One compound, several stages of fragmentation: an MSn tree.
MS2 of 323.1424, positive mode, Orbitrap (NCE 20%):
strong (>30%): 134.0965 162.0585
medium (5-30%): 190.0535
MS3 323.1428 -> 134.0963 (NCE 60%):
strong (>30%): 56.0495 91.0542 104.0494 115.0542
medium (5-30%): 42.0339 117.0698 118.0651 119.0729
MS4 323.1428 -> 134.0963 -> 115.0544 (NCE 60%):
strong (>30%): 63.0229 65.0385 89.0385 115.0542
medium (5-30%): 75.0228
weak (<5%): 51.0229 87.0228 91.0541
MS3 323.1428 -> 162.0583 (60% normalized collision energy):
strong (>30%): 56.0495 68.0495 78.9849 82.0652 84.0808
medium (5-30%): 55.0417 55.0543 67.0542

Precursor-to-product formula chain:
C16H23N2O3S+ -(C7H11NO3S)-> C9H12N+ -(H5N)-> C9H7+
C16H23N2O3S+ -(C10H11NO)-> C6H12NO2S+
Question: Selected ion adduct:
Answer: [M+H]+
Question: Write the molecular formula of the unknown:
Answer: C16H22N2O3S
Question: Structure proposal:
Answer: C1CN(S(C)(=O)=O)CCC1C(=O)NC1(c2ccccc2)CC1
